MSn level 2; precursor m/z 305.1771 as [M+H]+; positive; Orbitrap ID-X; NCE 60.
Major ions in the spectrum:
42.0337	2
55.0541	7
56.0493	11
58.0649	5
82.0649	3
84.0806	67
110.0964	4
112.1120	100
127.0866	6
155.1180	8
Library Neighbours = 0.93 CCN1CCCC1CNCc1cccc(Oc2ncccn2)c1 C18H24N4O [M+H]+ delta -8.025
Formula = C16H21FN4O
Fragments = 112.1120 C7H14N+, 84.0806 C5H10N+, 58.0649 C3H8N+, 56.0493 C3H6N+, 55.0541 C4H7+
Smiles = n1nc(NCC2CCCN2CC)oc1Cc1ccccc1F
